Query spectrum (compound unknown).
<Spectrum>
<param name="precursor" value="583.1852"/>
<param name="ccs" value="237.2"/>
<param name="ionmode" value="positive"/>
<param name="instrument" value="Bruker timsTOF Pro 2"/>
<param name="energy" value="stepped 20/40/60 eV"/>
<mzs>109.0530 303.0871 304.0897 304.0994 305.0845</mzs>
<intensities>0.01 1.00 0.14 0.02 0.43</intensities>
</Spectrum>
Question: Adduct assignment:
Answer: [2M+Na]+
Question: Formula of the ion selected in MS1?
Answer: C28H34Cl2N4NaO4+
Question: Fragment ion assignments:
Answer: 303.0871 C14H17ClN2NaO2+
Question: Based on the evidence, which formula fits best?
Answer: C14H17ClN2O2
Question: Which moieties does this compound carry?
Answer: amide, secondary amine, benzene ring, pyrrolidine, aryl chloride
Question: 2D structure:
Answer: C12CNCC1CCN2C(=O)COc1ccccc1Cl
